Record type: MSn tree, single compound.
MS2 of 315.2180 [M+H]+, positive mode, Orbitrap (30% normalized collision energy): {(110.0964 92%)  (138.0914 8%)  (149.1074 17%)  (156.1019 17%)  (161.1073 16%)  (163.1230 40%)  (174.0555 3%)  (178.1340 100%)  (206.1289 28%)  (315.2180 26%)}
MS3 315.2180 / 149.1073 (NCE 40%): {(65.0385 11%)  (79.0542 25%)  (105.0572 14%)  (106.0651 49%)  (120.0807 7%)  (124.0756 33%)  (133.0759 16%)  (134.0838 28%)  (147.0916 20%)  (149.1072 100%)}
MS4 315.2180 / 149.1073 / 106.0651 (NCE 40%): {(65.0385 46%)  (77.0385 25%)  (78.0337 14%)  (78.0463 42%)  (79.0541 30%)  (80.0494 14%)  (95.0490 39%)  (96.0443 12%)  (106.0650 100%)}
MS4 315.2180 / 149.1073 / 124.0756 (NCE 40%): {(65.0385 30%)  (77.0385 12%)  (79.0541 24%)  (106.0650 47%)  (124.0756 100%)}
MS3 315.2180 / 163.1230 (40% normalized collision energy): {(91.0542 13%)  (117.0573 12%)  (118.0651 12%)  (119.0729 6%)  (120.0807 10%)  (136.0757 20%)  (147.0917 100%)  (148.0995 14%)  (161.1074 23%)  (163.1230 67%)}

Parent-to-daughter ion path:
C18H27N4O+, minus C9H14N2O gives C9H13N2+, minus C2H5N gives C7H8N+
C18H27N4O+, minus C8H12N2O gives C10H15N2+
1. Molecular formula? C18H26N4O
2. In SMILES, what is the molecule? c1(N(C)C)nccc2c1CN(C(=O)C13CCCC1NCC3)CC2
